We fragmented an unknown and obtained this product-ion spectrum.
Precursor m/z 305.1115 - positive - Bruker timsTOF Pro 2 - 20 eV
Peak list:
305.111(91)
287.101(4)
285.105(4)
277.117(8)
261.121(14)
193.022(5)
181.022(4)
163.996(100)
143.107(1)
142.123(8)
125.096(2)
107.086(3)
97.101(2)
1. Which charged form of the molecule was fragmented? [M+H-H2O]+
2. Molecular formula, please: C13H17F3N2O4
3. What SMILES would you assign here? CC(C)CC(CNC(=O)c1ncoc1C(F)(F)F)CC(=O)O
4. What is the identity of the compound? (3S)-5-methyl-3-({[5-(trifluoromethyl)-1,3-oxazol-4-yl]formamido}methyl)hexanoic acid
